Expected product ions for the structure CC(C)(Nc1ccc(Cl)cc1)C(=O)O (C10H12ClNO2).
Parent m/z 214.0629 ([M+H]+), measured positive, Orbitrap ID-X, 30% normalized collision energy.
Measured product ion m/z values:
59.0488 → 2.4, 93.0570 → 5.8, 127.0180 → 100.0, 128.0258 → 35.1, 168.0574 → 48.5
